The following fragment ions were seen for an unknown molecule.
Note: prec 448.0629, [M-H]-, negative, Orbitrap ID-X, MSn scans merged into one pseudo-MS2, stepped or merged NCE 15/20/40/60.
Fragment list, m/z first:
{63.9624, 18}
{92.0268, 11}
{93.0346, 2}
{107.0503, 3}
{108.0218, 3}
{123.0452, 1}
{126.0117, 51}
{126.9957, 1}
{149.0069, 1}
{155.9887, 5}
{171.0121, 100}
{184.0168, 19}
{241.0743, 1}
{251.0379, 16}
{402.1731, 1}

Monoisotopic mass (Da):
449.0700
Assign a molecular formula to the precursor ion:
C21H19ClNO6S-
Which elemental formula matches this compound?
C21H20ClNO6S
Double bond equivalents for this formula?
12
Inferred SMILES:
COc1ccc(S(=O)(=O)C(CNC(=O)COc2ccc(Cl)cc2)c2ccco2)cc1
